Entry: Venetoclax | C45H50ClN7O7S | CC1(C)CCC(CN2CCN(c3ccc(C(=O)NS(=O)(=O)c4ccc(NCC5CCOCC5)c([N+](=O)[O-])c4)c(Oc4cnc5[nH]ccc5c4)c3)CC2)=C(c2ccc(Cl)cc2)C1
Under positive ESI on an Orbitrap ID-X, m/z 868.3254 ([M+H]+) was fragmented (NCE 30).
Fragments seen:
Strong, 30-100%: 69.0698 / 163.0310 / 177.0467 / 233.1092 / 321.1349
Medium, 5-30%: 151.0309 / 191.0623 / 294.1479 / 295.1556
Weak, 0-5%: 71.0854 / 83.0854 / 165.0468 / 252.1137
